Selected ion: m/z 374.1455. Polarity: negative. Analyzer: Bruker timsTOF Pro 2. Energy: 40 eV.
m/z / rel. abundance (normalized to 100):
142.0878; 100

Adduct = [M-H]-
Candidate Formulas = C17H24ClF2N3O2 (+0.7 ppm), C15H20F3N5O3 (+2.5 ppm), C23H19F2N3 (-5.1 ppm), C20H20F3N3O (-8.2 ppm); 82 CHNOPSFCl formulas within 10 ppm
Formula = C15H20F3N5O3
Smiles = CC1CC(C(=O)O)CN(C(=O)NCCNc2nccc(C(F)(F)F)n2)C1
Name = 5-methyl-1-[(2-{[4-(trifluoromethyl)pyrimidin-2-yl]amino}ethyl)carbamoyl]piperidine-3-carboxylic acid
